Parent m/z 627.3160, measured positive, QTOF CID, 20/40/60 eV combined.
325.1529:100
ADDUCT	[2M+Na]+
FORMULA	C17H22N2O3
